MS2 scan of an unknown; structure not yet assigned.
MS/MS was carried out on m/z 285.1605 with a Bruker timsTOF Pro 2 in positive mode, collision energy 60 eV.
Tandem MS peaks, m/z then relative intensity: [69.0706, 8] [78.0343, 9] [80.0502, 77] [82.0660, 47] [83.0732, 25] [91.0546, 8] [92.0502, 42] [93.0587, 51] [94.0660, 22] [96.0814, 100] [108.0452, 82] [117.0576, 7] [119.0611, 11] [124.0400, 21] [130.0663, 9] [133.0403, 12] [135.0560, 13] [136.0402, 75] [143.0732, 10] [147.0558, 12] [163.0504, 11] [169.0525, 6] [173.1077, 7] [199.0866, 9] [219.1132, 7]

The [M+H]+ assignment implies a neutral mass of 285.1605 - 1.0073 = 284.1532 Da.
The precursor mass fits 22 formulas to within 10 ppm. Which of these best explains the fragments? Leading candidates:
C14H21FN2O3 -1.4 ppm, 88%
C17H20N2O2 +2.6 ppm, 100%
C12H21ClN6 +5.6 ppm, 94%
C10H17FN8O +8.1 ppm, 100%
Result: C17H20N2O2 (+2.6 ppm, RDBE 9). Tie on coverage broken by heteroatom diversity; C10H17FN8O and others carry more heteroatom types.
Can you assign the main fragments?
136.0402 C7H6NO2+, loss of C10H15N
108.0452 C6H6NO+, loss of C11H15NO
96.0814 C6H10N+, loss of C11H11NO2
93.0587 C6H7N+, loss of C11H14NO2
92.0502 C6H6N+, loss of C11H15NO2
82.0660 C5H8N+, loss of C12H13NO2
80.0502 C5H6N+, loss of C12H15NO2
Cleaved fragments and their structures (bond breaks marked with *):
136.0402 *Cc1ncccc1C(=O)O
108.0452 *C(=O)c1cccnc1*
93.0587 *Cc1ncccc1*
92.0502 *Cc1ncccc1*
Formula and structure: C17H20N2O2; CC12CN(Cc3ncccc3C(=O)O)CC1C1C=CC2C1
